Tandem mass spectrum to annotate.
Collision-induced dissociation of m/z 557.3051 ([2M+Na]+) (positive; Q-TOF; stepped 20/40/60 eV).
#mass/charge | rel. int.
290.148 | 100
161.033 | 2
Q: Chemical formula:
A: C13H21N3O3
Q: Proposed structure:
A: COC1(C)CCN(C(=O)NCc2ncoc2C)CC1
